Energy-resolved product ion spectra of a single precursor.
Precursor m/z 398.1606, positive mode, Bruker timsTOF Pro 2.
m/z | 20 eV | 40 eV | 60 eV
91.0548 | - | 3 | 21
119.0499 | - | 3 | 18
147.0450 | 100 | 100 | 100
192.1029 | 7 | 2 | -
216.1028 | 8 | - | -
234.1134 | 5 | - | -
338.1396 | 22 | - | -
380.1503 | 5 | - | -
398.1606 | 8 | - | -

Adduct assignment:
[M+H]+
Which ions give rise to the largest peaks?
338.1396 C20H20NO4+; 147.0450 C9H7O2+; 119.0499 C8H7O+; 91.0548 C7H7+
Composition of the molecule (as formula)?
C22H23NO6
Resolved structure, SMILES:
COc1cc2c(cc1OC)C(CC(=O)O)N(C(=O)c1ccc3c(c1)CCO3)CC2
